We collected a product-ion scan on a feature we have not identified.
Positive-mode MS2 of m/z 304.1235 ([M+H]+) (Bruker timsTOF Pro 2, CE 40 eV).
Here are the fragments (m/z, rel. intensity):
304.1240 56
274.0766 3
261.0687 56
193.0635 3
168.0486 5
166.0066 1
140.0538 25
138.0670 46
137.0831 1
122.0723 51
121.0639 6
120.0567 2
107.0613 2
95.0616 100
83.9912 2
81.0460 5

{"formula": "C14H17N5OS", "groups": "imidazole, thiazole", "smiles": "CC(C)Cc1ncc(-c2nc(Cc3cncn3C)no2)s1"}
